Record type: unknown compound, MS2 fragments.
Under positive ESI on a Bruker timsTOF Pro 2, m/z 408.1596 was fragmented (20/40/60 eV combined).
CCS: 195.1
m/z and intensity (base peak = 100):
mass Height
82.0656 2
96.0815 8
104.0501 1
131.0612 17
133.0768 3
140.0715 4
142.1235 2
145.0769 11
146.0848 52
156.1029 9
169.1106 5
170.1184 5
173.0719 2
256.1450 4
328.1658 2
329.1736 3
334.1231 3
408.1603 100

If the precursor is [M+H]+, then M = 408.1596 - 1.0073 = 407.1523 Da.
Of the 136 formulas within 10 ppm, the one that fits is C19H25N3O5S (+2.0 ppm, RDBE 9).
Subformula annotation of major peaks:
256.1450 C15H18N3O+, loss of C4H8O4S
170.1184 C9H16NO2+, loss of C10H10N2O3S
169.1106 C9H15NO2+, loss of C10H11N2O3S
156.1029 C8H14NO2+, loss of C11H12N2O3S
146.0848 C9H10N2+, loss of C10H16NO5S
145.0769 C9H9N2+, loss of C10H17NO5S
140.0715 C7H10NO2+, loss of C12H16N2O3S
131.0612 C8H7N2+, loss of C11H19NO5S
96.0815 C6H10N+, loss of C13H16N2O5S
Annotation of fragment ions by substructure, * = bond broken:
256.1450 *Cc1nc2ccccc2n1CC(=O)N1CCCCC1*
156.1029 *N1CCCCC1C(=O)OCC
146.0848 *Cc1nc2ccccc2n1C*
145.0769 *Cc1nc2ccccc2n1C*
Identified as CCOC(=O)C1CCCCN1C(=O)Cn1c(CS(C)(=O)=O)nc2ccccc21 (molecular formula C19H25N3O5S).
Any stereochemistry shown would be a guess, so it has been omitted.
